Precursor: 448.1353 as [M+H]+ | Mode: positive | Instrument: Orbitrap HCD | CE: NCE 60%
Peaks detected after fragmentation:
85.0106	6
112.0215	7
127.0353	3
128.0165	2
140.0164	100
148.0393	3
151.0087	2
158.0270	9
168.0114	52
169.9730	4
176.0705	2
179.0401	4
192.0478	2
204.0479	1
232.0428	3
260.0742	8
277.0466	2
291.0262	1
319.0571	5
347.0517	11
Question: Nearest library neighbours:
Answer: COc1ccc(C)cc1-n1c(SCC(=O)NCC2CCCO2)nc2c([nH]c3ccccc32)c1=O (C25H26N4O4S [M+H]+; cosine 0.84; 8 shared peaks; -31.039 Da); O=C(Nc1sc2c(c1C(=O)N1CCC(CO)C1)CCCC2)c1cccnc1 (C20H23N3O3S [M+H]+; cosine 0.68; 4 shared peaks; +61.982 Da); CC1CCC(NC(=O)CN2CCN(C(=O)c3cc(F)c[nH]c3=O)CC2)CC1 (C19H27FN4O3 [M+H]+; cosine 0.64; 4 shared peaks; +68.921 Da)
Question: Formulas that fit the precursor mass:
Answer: C21H25N3O4S2 (-1.4 ppm), C13H24ClF6N5OS (-3.1 ppm), C17H21N9O2S2 (+4.6 ppm), C32H17NO2 (+4.7 ppm); 126 CHNOPSFCl formulas within 5 ppm
Question: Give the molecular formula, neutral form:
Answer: C21H25N3O4S2
Question: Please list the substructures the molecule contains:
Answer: amide; thioether; benzene ring; pyrimidine
Question: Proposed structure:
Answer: CCOc1ccc(-n2c(SCC(=O)NCC3CCCO3)nc3c(c2=O)SCC3)cc1
